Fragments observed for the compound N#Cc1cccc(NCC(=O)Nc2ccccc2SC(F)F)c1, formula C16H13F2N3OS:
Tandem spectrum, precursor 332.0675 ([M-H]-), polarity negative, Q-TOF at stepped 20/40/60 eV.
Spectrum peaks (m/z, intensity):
MAJOR (above 30% of base peak)	282.071; 124.022
MODERATE (5-30%)	332.068; 264.061; 134.007
MINOR (below 5%)	157.040
